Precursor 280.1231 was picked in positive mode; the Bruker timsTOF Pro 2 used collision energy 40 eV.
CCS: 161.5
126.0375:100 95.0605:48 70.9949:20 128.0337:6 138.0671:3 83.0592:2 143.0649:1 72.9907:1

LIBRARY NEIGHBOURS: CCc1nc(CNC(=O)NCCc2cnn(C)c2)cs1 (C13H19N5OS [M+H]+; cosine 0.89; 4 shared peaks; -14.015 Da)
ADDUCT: [M+H]+
FORMULA: C12H17N5OS
GROUPS: urea, pyrazole, thiazole
SMILES: CCc1nc(CNC(=O)NCc2ccnn2C)cs1
